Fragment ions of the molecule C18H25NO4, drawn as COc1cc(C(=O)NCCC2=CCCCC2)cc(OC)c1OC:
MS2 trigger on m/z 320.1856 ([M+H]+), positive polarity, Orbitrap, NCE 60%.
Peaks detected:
m/e|norm. int.|ion
67.054|47|C5H7+
79.054|12|C6H7+
81.070|9|C6H9+
109.064|9|C7H9O+
124.051|13|C7H8O2+
138.067|9|C8H10O2+
139.075|21|C8H11O2+
152.046|28|C8H8O3+
154.062|22|C8H10O3+
167.070|14|C9H11O3+
195.065|100|C10H11O4+
